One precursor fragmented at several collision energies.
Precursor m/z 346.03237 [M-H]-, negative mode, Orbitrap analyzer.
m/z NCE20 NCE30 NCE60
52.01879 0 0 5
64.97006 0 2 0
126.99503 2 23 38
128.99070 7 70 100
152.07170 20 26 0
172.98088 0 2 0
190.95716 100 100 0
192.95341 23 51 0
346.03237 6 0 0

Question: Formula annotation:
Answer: C14H15ClFNO4S
Question: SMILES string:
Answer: O=C(O)C1C2CCCC2CN1S(=O)(=O)c1cccc(Cl)c1F
